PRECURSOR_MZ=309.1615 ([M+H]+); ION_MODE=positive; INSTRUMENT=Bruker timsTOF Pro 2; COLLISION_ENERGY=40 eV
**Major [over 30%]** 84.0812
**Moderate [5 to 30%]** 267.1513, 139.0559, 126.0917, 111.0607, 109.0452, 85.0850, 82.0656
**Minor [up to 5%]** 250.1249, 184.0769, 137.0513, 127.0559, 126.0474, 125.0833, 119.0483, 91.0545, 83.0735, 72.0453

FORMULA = C16H21FN2O3
SMILES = CC(=O)N1CCC(NC(=O)COc2ccc(C)c(F)c2)CC1
